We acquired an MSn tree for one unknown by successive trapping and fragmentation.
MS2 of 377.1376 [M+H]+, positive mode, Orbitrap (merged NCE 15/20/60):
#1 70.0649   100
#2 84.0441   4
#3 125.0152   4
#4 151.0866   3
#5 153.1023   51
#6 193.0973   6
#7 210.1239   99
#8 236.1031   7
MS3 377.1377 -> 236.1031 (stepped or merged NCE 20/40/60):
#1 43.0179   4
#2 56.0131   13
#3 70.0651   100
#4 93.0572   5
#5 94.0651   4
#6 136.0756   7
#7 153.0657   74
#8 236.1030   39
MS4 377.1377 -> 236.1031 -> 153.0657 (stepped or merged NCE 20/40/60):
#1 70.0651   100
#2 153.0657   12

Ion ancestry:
C18H22ClN4O3+ -(C7H8ClN)-> C11H14N3O3+ -(C4H5NO)-> C7H9N2O2+
formula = C18H21ClN4O3
smiles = Cc1cc(C2CCCN2C(=O)CNC(=O)NCc2ccc(Cl)cc2)no1
